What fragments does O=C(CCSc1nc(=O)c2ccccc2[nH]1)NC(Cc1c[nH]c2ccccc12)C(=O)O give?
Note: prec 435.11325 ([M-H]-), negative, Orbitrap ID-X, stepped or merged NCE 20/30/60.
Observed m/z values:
41.99801 129 CNO-
72.97471 103
74.02405 139 C2H4NO2-
116.04971 207 C8H6N-
120.08111 70
142.06516 64
157.07616 115
159.05534 327
171.05515 66
173.02947 55
189.01166 121 C9H5N2OS-
197.07112 165
199.05028 50
203.02729 91 C10H7N2OS-
203.08152 243
231.02217 301 C11H7N2O2S-
231.05835 999
245.09187 129 C13H13N2O3-
275.04770 112
435.11102 58 C22H19N4O4S-
